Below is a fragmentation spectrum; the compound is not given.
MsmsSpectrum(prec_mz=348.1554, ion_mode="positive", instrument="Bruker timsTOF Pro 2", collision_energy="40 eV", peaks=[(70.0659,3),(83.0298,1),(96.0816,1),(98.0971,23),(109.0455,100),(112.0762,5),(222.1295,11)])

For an [M+H]+ ion, the uncharged species has mass 348.1554 - 1.0073 = 347.1481 Da.
formula_candidates=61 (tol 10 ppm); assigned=C18H22FN3OS; error=+3.9 ppm; rdbe=9
My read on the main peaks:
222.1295 C13H17FNO+, loss of C5H6N2S
112.0762 C6H10NO+, loss of C12H13FN2S
109.0455 C7H6F+, loss of C11H17N3OS; fluorobenzyl
98.0971 C6H12N+, loss of C12H11FN2OS
Explained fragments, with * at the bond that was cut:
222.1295 *CN1CCC(OCc2ccccc2F)CC1
109.0455 *Cc1ccccc1F
98.0971 *CN1CCC(*)CC1
Output: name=1-[(5-cyclopropyl-1,3,4-thiadiazol-2-yl)methyl]-4-[(2-fluorophenyl)methoxy]piperidine; formula=C18H22FN3OS; smiles=Fc1ccccc1COC1CCN(Cc2nnc(C3CC3)s2)CC1
